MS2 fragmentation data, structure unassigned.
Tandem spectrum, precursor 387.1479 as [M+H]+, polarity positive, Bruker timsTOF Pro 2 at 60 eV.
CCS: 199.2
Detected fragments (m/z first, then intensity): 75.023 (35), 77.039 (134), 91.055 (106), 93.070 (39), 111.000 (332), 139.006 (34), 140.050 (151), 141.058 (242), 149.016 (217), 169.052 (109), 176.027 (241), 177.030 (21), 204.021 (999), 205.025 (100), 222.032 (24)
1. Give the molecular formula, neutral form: C21H23ClN2O3
2. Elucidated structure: O(CC)C1CC2(CCN(C(=O)c3cccc(Oc4ccc(Cl)cc4)n3)C2)C1
